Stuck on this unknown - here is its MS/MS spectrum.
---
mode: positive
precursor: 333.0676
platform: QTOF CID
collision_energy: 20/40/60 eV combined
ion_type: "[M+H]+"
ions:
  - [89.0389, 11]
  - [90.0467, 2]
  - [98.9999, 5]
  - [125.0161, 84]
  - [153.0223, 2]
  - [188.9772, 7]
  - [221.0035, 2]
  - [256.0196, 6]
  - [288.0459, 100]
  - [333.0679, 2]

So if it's [M+H]+, the molecule itself is 333.0676 - 1.0073 = 332.0603 Da.
Formula: C13H17ClN2O4S, +1.7 ppm, RDBE 6 (one of 102 candidates at 10 ppm).
Fragment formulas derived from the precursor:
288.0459 C12H15ClNO3S+, loss of formamide (or NH3 + CO) (CH3NO)
256.0196 C11H11ClNO2S+, loss of C2H7NO2
188.9772 C7H6ClO2S+, loss of C6H12N2O2
89.0389 C7H5+, loss of C6H13ClN2O4S
Fragment-to-structure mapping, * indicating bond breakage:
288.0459 *C1CC(OC)CN1S(=O)(=O)c1cc(Cl)ccc1C
256.0196 *C1CC(*)N(S(=O)(=O)c2cc(Cl)ccc2C)C1
188.9772 *S(=O)(=O)c1cc(Cl)ccc1C
89.0389 *c1ccc(C)c(*)c1
The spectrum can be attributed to (2S,4S)-1-(5-chloro-2-methylbenzenesulfonyl)-4-methoxypyrrolidine-2-carboxamide, C13H17ClN2O4S, COC1CC(C(N)=O)N(S(=O)(=O)c2cc(Cl)ccc2C)C1.
